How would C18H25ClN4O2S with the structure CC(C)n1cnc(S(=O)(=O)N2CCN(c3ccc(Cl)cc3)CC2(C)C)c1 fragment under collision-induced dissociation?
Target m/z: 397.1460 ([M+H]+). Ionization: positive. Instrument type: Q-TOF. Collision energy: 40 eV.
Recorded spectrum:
Ion m/z;abundance
84.082;87
119.074;91
130.992;182
140.027;61
141.035;140
153.035;91
154.043;591
157.044;262
166.043;79
173.039;999
173.120;93
174.034;539
181.055;328
182.074;100
190.065;117
191.051;119
194.074;287
208.088;128
216.081;649
244.113;92
